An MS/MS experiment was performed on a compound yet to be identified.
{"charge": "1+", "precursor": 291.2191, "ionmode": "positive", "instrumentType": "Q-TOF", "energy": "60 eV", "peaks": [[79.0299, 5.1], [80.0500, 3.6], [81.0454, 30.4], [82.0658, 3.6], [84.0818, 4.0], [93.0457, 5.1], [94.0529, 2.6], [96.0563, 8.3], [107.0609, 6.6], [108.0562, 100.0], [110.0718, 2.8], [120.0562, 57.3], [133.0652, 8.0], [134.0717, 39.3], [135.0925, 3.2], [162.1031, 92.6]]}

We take [M+H]+, so the intact neutral weighs 291.2191 - 1.0073 = 290.2118 Da.
Considering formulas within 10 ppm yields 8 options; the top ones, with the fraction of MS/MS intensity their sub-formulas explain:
C13H27FN4O2 +0.1 ppm, 2%
C16H26N4O +4.0 ppm, 100%
C9H23FN10 +9.3 ppm, 15%
C16H26N4O explains the most fragment signal, so it is taken as the formula (+4.0 ppm, 6 rings plus double bonds).
Main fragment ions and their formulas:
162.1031 C9H12N3+, loss of C7H15NO
134.0717 C7H8N3+, loss of C9H19NO
120.0562 C6H6N3+, loss of C10H21NO
108.0562 C5H6N3+, loss of C11H21NO
107.0609 C6H7N2+, loss of C10H20N2O
96.0563 C4H6N3+, loss of C12H21NO
81.0454 C4H5N2+, loss of C12H22N2O
Candidate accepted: CCC(C)CC(=O)N(C)CC1CCCN1c1cccnn1, C16H26N4O.
